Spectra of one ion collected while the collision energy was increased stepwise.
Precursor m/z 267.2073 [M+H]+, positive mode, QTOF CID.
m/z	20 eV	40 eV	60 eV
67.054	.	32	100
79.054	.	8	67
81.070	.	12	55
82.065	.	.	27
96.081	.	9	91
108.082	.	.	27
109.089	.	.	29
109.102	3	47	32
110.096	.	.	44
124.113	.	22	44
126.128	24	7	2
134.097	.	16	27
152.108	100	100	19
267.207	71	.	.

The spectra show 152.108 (C9H14NO+) as the strongest signal at low energy, with 67.054 (C5H7+) taking its place at high energy.
Major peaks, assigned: 152.108 C9H14NO+, 134.097 C9H12N+, 126.128 C8H16N+, 124.113 C8H14N+, 110.096 C7H12N+, 109.102 C8H13+, 109.089 C7H11N+, 108.082 C7H10N+. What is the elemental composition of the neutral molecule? C15H26N2O2. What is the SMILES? O=C(NCCC1CCCO1)N1CCCC2CCCC21.
